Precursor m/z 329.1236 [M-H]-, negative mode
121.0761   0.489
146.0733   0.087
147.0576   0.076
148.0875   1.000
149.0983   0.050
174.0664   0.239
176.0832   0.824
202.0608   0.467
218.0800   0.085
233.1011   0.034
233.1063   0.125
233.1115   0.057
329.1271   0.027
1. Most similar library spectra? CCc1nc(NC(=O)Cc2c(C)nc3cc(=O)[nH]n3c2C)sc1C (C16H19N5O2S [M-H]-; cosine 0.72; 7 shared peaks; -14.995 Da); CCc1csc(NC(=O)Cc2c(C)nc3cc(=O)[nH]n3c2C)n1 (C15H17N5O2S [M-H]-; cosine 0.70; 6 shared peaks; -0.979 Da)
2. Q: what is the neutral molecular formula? C14H17F3N4O2
3. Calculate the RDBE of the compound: 7
4. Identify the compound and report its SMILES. Cc1nc2cc(=O)[nH]n2c(C)c1CC(=O)N(C)CCC(F)(F)F
5. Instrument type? Bruker timsTOF Pro 2
6. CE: 40 eV
7. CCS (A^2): 176.6
